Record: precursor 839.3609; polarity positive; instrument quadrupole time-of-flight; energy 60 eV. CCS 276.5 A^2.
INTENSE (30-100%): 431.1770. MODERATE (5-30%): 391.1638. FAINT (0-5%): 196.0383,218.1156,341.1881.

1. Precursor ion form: [2M+Na]+
2. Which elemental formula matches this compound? C21H26F2N2O4
3. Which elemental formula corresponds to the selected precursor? C42H52F4N4NaO8+
4. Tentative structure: O=C(C1CCCN1C(=O)c1ccccc1OC(F)F)N1CC(C2CCOCC2)C1
5. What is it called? 1-[2-(difluoromethoxy)benzoyl]-2-[3-(oxan-4-yl)azetidine-1-carbonyl]pyrrolidine
